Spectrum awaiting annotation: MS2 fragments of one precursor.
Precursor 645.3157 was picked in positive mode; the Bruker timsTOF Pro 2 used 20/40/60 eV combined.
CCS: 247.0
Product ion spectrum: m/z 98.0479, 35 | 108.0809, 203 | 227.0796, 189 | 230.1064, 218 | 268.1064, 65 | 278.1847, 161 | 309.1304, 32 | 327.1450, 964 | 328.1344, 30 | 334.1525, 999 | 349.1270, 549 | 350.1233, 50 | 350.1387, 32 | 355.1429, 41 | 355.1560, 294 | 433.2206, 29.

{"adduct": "[2M+Na]+", "formula": "C18H21N3O2", "groups": "amide; benzene ring", "smiles": "Cc1ccc(CNC(=O)c2ccc(NC(=O)C3CC3)cc2)n1C", "name": "4-cyclopropaneamido-N-[(1,5-dimethyl-1H-pyrrol-2-yl)methyl]benzamide"}
